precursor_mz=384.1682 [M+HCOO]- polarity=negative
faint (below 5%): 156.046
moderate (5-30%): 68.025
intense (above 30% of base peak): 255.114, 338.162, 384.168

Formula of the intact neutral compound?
C18H21N5O2
What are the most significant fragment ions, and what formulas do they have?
338.162 C18H20N5O2-; 255.114 C15H15N2O2-; 68.025 C2H2N3-
Tentative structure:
N#Cc1ccc(CCC(=O)N2CCCC(O)(Cn3ccnn3)C2)cc1
Instrument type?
Bruker timsTOF Pro 2
Collision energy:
20 eV
Collision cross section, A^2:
189.4
